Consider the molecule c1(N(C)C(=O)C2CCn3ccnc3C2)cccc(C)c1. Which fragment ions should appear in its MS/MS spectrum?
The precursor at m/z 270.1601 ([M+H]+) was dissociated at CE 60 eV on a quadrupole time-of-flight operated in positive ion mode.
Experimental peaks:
121.076 <100%>
106.054 <42%>
119.061 <23%>
81.046 <8%>
94.066 <3%>
80.050 <2%>
91.054 <2%>
